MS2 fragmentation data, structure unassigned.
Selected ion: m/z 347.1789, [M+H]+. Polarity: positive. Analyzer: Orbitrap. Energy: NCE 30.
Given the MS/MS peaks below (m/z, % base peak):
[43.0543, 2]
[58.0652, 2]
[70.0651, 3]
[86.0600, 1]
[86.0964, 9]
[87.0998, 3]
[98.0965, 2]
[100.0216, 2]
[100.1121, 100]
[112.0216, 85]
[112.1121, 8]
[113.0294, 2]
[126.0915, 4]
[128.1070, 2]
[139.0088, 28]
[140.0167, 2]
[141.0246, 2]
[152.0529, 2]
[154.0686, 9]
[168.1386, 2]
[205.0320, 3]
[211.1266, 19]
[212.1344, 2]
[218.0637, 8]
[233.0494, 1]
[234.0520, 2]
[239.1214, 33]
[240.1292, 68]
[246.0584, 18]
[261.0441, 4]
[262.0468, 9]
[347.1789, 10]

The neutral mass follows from [M+H]+ as 347.1789 - 1.0073 = 346.1716 Da.
We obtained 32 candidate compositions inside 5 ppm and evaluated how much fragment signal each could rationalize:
C10H28FN6O2PS 0.0 ppm, 73%
C19H26N2O2S +0.4 ppm, 95%
C14H27ClN6S +2.8 ppm, 83%
C16H27FN2O3S -2.9 ppm, 89%
C12H23FN8OS +4.8 ppm, 89%
Assigned: C19H26N2O2S; ppm error +0.4; rings + double bonds 8.
Peak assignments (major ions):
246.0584 C13H12NO2S+, loss of C6H15N
240.1292 C12H20N2OS+, loss of C7H7O
239.1214 C12H19N2OS+, loss of C7H8O
211.1266 C11H19N2S+, loss of C8H8O2
139.0088 C6H5NOS+, loss of C13H22NO
112.0216 C5H6NS+, loss of C14H21NO2
100.1121 C6H14N+, loss of C13H13NO2S
Interpreted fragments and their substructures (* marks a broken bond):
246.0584 *C(=O)c1sc(COc2ccc(C)cc2)nc1C
240.1292 *Cc1nc(C)c(C(=O)N(CCC)CCC)s1
239.1214 *Cc1nc(C)c(C(=O)N(CCC)CCC)s1
139.0088 *Cc1nc(C)c(C(*)=O)s1
Matched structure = 4-methyl-2-[(4-methylphenoxy)methyl]-N,N-dipropyl-1,3-thiazole-5-carboxamide, C19H26N2O2S, CCCN(CCC)C(=O)c1sc(COc2ccc(C)cc2)nc1C
